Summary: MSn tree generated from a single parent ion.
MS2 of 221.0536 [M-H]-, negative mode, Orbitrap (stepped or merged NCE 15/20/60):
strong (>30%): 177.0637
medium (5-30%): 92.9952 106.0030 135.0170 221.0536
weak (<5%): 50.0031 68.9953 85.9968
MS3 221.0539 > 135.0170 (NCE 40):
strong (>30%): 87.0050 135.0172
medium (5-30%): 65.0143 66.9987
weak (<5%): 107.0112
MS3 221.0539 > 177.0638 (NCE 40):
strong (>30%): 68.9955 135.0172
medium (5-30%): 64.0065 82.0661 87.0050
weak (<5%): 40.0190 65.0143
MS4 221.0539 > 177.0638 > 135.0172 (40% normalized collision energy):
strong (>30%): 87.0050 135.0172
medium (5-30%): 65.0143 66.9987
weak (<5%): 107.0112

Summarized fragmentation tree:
C8H8F3N2O2- -(C4H6O2)-> C4H2F3N2-
C8H8F3N2O2- -(CO2)-> C7H8F3N2- -(C3H6)-> C4H2F3N2-
{"formula": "C8H9F3N2O2", "smiles": "CC(C)n1ncc(C(=O)O)c1C(F)(F)F", "name": "1-(propan-2-yl)-5-(trifluoromethyl)-1H-pyrazole-4-carboxylic acid"}
